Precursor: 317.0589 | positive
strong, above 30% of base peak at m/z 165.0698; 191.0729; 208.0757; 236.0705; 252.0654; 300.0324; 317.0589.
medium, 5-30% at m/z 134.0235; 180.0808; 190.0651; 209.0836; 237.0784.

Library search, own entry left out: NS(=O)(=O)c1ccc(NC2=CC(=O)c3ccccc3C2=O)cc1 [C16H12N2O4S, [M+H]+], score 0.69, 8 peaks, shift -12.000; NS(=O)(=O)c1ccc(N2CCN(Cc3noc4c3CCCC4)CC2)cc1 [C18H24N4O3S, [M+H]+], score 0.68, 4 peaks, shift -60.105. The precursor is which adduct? [M+H]+. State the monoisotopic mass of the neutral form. 316.0518. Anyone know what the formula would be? C15H12N2O4S. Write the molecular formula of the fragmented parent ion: C15H13N2O4S+. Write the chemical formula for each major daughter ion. 300.0324 C15H10NO4S+, 237.0784 C15H11NO2+, 236.0705 C15H10NO2+, 209.0836 C14H11NO+, 208.0757 C14H10NO+, 191.0729 C14H9N+, 190.0651 C14H8N+. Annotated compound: 4-[(2-oxochromen-4-yl)amino]benzenesulfonamide. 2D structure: NS(=O)(=O)c1ccc(Nc2cc(=O)oc3ccccc23)cc1. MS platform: Orbitrap ID-X, MSn scans merged into one pseudo-MS2. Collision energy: stepped or merged NCE 20/30/40/60.
